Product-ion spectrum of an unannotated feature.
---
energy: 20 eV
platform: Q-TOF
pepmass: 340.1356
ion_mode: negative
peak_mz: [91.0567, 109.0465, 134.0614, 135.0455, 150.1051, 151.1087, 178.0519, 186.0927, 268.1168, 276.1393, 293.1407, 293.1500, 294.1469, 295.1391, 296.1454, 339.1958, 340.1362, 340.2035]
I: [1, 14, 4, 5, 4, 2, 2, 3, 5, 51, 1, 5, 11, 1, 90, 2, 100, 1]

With [M-H]- as the ion type, we get M = 340.1356 + 1.0073 = 341.1429.
49 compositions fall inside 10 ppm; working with C20H20FNO3 (+0.5 ppm; RDBE 11).
Peak-by-peak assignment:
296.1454 C19H19FNO-, loss of carbon dioxide (CO2)
276.1393 C19H18NO-, loss of CHFO2
268.1168 C17H15FNO-, loss of C3H4O2
135.0455 C8H7O2-, loss of C12H12FNO
109.0465 C7H6F-, loss of C13H13NO3
Fragment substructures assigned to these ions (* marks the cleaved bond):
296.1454 *Cc1cccc(C(=O)NC2(Cc3cccc(F)c3)CCC2)c1
276.1393 *Cc1cccc(C(=O)NC2(Cc3cccc(*)c3)CCC2)c1
135.0455 *c1cccc(CC(=O)O)c1
109.0465 *Cc1cccc(F)c1
The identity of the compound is O=C(O)Cc1cccc(C(=O)NC2(Cc3cccc(F)c3)CCC2)c1, formula C20H20FNO3.
